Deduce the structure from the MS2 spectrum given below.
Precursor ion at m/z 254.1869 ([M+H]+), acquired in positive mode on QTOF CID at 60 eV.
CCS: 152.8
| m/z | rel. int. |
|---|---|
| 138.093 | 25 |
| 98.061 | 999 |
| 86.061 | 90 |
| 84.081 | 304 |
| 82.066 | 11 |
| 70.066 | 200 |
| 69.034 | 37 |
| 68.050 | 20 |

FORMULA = C13H23N3O2
SMILES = CNC1CCCN(C(=O)CCN2CCCC2=O)C1
